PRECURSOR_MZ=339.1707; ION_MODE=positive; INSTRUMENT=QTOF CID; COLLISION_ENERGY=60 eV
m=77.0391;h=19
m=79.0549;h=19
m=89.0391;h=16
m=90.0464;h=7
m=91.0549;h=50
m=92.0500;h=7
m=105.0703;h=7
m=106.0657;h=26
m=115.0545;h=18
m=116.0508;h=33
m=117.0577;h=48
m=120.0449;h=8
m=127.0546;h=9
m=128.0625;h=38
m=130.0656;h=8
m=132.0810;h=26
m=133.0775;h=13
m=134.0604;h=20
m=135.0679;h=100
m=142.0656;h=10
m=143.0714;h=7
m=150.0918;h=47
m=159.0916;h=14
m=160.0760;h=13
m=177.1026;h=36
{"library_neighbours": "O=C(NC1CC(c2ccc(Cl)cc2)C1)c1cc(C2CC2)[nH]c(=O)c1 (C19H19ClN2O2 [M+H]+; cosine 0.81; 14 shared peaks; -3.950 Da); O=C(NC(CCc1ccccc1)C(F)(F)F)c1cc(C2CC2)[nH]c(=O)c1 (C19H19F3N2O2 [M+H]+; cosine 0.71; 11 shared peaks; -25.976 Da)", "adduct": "[M+H]+", "candidate_formulas": "C20H22N2O3 (+1.1 ppm), C14H24F2N2O5 (-5.6 ppm), C16H18N8O (+9.1 ppm); 45 CHNOPSFCl formulas within 10 ppm", "formula": "C20H22N2O3", "smiles": "O=C(NC1CC(CO)(c2ccccc2)C1)c1cc(C2CC2)[nH]c(=O)c1"}
